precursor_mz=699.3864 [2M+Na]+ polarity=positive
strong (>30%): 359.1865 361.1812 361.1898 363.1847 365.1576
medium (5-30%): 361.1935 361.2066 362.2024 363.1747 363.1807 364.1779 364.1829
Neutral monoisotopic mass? 338.1994. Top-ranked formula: C21H26N2O2. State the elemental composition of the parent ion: C42H52N4NaO4+. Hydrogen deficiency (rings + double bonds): 10. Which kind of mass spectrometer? Bruker timsTOF Pro 2. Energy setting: 20 eV. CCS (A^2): 259.3.
